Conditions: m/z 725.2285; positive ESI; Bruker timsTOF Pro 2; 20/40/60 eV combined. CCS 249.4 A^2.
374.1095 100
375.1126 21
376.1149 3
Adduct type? [2M+Na]+. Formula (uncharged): C17H16F3N3O2.
